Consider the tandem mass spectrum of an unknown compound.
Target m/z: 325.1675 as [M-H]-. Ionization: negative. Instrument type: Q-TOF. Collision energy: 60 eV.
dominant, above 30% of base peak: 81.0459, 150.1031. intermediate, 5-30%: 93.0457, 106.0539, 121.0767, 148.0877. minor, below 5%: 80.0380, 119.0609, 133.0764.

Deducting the [M-H]- adduct from the precursor gives 325.1675 + 1.0073 = 326.1748 Da.
Formula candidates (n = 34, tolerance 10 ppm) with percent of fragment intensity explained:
C11H22N10S -0.6 ppm, 100%
C18H22N4O2 +1.5 ppm, 100%
C13H23ClN8 +4.2 ppm, 100%
C14H18N10 +9.8 ppm, 100%
Fragment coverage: C18H22N4O2 equals C14H18N10. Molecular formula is C18H22N4O2 (+1.5 ppm, RDBE 10).
Assign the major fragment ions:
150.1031 C8H12N3-, loss of C10H9NO2
148.0877 C8H10N3-, loss of C10H11NO2
121.0767 C7H9N2-, loss of C11H12N2O2
106.0539 C6H6N2-, loss of C12H15N2O2
93.0457 C5H5N2-, loss of C13H16N2O2
81.0459 C4H5N2-, loss of C14H16N2O2
80.0380 C4H4N2-, loss of C14H17N2O2
Identified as Cc1ccccc1C(=O)NCC(=O)N1CCCC(c2ccn[nH]2)C1 (molecular formula C18H22N4O2).
